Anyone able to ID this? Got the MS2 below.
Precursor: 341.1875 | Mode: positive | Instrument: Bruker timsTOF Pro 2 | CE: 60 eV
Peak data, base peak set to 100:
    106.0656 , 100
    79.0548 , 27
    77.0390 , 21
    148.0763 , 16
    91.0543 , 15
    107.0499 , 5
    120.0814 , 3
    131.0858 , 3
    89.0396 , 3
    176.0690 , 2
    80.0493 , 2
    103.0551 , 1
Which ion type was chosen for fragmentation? [M+H]+. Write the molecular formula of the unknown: C20H24N2O3. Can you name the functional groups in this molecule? amide, alcohol, benzene ring. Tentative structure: C(c1ccccc1)C(O)C(C)NC(=O)c1cc(NC(C)=O)ccc1C.
